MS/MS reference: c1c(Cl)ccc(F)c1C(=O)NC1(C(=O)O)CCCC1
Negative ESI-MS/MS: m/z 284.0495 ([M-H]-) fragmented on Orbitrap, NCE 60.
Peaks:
over 30%: 41.9981, 128.9907, 151.9903
5 to 30%: 75.0235, 126.9952, 178.0056, 191.0137
